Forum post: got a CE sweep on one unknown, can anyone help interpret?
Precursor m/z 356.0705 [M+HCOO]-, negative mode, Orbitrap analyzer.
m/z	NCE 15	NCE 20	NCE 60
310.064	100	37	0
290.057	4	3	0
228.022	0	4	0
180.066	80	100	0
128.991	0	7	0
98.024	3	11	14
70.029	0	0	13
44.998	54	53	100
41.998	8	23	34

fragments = 310.064 C15H14ClFNO3-, 98.024 C4H4NO2-, 70.029 C3H4NO-, 41.998 CNO-
formula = C15H15ClFNO3
smiles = CC(O)(CNC(=O)c1c(F)cccc1Cl)Cc1ccco1
